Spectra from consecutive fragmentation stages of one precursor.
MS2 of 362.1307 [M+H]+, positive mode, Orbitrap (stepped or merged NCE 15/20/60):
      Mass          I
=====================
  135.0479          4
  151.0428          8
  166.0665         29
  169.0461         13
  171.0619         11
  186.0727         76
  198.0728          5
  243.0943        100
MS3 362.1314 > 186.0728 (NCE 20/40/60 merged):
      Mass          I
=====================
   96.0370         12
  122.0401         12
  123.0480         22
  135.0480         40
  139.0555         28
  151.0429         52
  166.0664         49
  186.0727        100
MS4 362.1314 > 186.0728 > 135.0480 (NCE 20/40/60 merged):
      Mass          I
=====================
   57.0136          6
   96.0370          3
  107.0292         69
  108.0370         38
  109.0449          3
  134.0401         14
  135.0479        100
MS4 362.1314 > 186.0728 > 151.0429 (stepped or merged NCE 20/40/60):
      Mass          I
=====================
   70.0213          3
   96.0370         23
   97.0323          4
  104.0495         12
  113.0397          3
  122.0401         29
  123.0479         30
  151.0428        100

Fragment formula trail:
C18H18F2N3O3+ -(C9H8N2O2)-> C9H10F2NO+ -(CH4FO)-> C8H6FN+
C18H18F2N3O3+ -(C9H8N2O2)-> C9H10F2NO+ -(CH4F)-> C8H6FNO+
{"formula": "C18H17F2N3O3", "smiles": "COc1cc(F)c(C2CNC(=O)C2NC(=O)Nc2ccccc2)c(F)c1"}
